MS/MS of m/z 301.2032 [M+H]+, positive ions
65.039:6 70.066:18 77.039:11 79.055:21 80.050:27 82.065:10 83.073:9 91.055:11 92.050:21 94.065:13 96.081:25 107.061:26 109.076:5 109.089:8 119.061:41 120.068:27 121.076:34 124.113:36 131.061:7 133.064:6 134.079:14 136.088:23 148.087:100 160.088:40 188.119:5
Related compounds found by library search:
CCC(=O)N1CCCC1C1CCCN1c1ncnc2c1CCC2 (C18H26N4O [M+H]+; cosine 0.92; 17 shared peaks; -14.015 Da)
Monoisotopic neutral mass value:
300.1950
Candidate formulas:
C17H24N4O (+3.0 ppm), C11H26F2N4O3 (-4.6 ppm), C17H32S2 (+4.6 ppm), C12H24F4N4 (+7.4 ppm); 11 CHNOPSFCl formulas within 10 ppm
Chemical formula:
C17H24N4O
What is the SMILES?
CC(=O)N1CCCC1C1CCCN1c1ncnc2c1CCC2
Instrument:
Bruker timsTOF Pro 2
Collision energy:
60 eV
CCS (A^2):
168.5
